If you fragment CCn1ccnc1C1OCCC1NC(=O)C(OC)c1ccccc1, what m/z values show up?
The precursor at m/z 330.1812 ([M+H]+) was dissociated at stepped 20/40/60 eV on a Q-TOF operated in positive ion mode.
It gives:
- 91.0550 <8>
- 119.0476 <5>
- 121.0650 <23>
- 137.0709 <4>
- 151.0509 <10>
- 165.1040 <5>
- 180.1159 <6>
- 186.1138 <6>
- 192.1123 <5>
- 252.1454 <8>
- 270.1566 <6>
- 298.1548 <12>
- 330.1796 <100>
